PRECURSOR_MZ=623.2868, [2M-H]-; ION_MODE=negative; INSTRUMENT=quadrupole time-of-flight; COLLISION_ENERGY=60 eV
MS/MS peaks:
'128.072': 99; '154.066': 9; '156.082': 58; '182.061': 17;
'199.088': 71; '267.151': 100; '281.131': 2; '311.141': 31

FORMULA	C18H20N2O3
RDBE	10
NAME	rac-(3R,4R)-4-methyl-1-[3-(quinolin-4-yl)propanoyl]pyrrolidine-3-carboxylic acid
SMILES	CC1CN(C(=O)CCc2ccnc3ccccc23)CC1C(=O)O
